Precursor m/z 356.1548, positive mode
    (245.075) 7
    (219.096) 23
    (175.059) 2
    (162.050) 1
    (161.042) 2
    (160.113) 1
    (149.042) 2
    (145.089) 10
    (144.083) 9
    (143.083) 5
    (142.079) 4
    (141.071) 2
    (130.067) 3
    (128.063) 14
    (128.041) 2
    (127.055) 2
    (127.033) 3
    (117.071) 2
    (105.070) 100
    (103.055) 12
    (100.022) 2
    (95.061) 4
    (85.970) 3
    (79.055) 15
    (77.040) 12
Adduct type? [M+H]+
Exact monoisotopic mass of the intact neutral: 355.1467
What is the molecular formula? C18H21N5OS
For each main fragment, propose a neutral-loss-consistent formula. 219.096 C12H15N2S+, 105.070 C8H9+, 103.055 C8H7+, 79.055 C6H7+, 77.040 C6H5+
Which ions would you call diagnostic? 77.040 = phenyl
Groups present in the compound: urea; benzene ring; pyrazole; thiazole
Tentative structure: Cc1ccc(Cc2sc(NC(=O)Nc3c(C)n[nH]c3C)nc2C)cc1
Name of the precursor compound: 3-(3,5-dimethyl-1H-pyrazol-4-yl)-1-{4-methyl-5-[(4-methylphenyl)methyl]-1,3-thiazol-2-yl}urea
Which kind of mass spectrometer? Bruker timsTOF Pro 2
Energy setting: 60 eV
Collision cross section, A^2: 192.4
